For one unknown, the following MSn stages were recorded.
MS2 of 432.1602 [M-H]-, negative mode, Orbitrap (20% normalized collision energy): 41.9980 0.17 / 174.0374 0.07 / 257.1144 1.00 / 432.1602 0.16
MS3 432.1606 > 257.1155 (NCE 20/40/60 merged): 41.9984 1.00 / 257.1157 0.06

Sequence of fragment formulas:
C22H22N7OS- -(C10H9NS)-> C12H13N6O-
1. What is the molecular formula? C22H23N7OS
2. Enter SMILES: s1c(-c2ccccc2)nc(C)c1C(=O)NCCNc1cc(-n2nc(C)cc2C)ncn1
